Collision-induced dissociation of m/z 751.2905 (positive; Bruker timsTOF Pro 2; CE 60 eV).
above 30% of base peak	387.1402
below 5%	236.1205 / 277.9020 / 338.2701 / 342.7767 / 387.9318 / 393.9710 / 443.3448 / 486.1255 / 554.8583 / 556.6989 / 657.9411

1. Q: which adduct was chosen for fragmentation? [2M+Na]+
2. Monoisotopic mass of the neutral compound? 364.1511
3. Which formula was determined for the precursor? C36H38F6N8NaO2+
4. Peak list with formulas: 387.1402 C18H19F3N4NaO+
5. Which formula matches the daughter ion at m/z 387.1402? C18H19F3N4NaO+
6. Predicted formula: C18H19F3N4O
7. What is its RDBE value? 10
8. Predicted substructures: amide; tertiary amine; benzene ring; piperazine; pyrrolidine; pyrazole; trifluoromethyl
9. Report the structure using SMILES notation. n1(-c2cccc(C(=O)N3CCN4CCCC4C3)c2)nccc1C(F)(F)F
